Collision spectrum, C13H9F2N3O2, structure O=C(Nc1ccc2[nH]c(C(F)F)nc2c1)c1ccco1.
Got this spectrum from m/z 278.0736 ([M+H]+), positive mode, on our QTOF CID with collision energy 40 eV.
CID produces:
| m/z (Th) | Int. (%) | Annotation |
| --- | --- | --- |
| 278.0740 | 24 | C13H10F2N3O2+ |
| 258.0680 | 14 | C13H9FN3O2+ |
| 210.0489 | 38 | C9H6F2N3O+ |
| 190.0417 | 30 |  |
| 183.0600 | 15 |  |
| 182.0530 | 23 | C8H6F2N3+ |
| 165.0463 | 40 |  |
| 95.0132 | 100 | C5H3O2+ |
CCS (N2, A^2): 162.0
